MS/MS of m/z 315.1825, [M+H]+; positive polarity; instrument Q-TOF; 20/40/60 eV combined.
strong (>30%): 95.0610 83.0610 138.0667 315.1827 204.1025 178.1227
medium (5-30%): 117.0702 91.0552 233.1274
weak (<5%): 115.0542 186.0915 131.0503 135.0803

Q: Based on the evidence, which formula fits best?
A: C17H22N4O2
Q: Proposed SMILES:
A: Cn1cc(CNC(=O)N2CCOC(Cc3ccccc3)C2)cn1
